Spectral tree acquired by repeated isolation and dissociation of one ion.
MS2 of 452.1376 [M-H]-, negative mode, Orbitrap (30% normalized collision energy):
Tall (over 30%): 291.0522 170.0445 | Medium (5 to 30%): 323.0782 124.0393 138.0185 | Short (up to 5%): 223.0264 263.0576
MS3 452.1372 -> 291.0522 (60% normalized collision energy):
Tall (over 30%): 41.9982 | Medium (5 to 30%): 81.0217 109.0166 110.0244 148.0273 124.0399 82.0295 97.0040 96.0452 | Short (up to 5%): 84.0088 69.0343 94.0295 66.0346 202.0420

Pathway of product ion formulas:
C24H23ClN3O4- -(C10H11NO)-> C14H12ClN2O3-
formula	C24H24ClN3O4
smiles	COC(=O)C(Cc1c[nH]c2ccccc12)NC(=O)C1CC(=O)N(Cc2ccc(Cl)cc2)C1
